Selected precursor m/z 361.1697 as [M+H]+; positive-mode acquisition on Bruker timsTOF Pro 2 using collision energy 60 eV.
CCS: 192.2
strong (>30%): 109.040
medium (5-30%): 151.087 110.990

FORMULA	C18H24N4O2S
NAME	N-{1-[5-methyl-1-(propan-2-yl)-1H-pyrazole-3-carbonyl]piperidin-4-yl}thiophene-3-carboxamide
SMILES	Cc1cc(C(=O)N2CCC(NC(=O)c3ccsc3)CC2)nn1C(C)C
